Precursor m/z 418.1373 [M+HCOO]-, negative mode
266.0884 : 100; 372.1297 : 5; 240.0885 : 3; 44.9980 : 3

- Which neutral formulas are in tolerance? C16H27Cl2F2NO2 (+1.1 ppm), C17H19N5O5 (+1.3 ppm), C13H26F2N3O3PS (-2.6 ppm), C20H24ClN3S (+3.1 ppm), C11H21F2N5O7 (-4.8 ppm); 44 CHNOPSFCl formulas within 5 ppm
- Formula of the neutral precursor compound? C17H19N5O5
- Compound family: Nucleosides, nucleotides, and analogues > Purine nucleosides
- SMILES: n1(C2OC(CO)C(O)C2O)cnc2c(NCc3ccc(O)cc3)ncnc21
- Proposed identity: N6-(4-Hydroxybenzyl)-adenosine
- Isolated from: Solanum lycopersicum, Gastrodia elata
- Instrument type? Orbitrap ID-X
- Collision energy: 20% (normalized)
